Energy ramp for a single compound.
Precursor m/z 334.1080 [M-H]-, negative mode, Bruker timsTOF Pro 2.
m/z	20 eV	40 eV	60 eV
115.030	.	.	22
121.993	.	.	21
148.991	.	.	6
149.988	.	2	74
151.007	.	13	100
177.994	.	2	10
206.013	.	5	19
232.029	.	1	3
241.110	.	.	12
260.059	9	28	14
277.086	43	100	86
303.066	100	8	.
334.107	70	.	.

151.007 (C7H4ClN2-) becomes the base peak at high energy, while 303.066 (C14H12ClN4O2-) holds that role at low energy.
Q: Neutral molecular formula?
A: C15H18ClN5O2
Q: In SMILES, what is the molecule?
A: CNC(=O)NC1CCN(C(=O)c2n[nH]c3ccc(Cl)cc23)CC1
